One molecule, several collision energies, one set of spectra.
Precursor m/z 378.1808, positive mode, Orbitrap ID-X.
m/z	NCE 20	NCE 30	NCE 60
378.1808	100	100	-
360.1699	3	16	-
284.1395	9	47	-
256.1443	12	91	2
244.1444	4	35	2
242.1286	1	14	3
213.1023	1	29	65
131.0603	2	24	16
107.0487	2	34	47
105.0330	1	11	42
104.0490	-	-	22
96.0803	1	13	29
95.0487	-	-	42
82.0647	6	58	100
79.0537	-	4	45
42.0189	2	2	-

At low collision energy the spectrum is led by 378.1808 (C22H24N3O3+); at high energy, 82.0647 (C5H8N+) takes over.
ADDUCT	[M+H]+
FRAGMENTS	360.1699 C22H22N3O2+; 284.1395 C16H18N3O2+; 256.1443 C15H18N3O+; 244.1444 C14H18N3O+; 242.1286 C14H16N3O+; 213.1023 C13H13N2O+; 131.0603 C8H7N2+; 107.0487 C7H7O+
FORMULA	C22H23N3O3
SMILES	C(=O)(COc1ccccc1)N1CCC(Cc2nnc(-c3ccccc3)o2)CC1
NAME	2-PHENOXY-1-{4-[(5-PHENYL-1,3,4-OXADIAZOL-2-YL)METHYL]PIPERIDIN-1-YL}ETHAN-1-ONE
